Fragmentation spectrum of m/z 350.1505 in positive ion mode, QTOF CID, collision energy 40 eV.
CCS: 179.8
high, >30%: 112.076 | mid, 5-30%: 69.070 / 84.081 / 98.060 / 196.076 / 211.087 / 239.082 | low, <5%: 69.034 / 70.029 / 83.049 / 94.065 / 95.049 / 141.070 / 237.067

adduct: [M+H]+
formula: C20H19N3O3
groups: lactam; benzene ring
smiles: CC1(c2nc(-c3cccc(Oc4ccccc4)c3)no2)CCC(=O)NC1
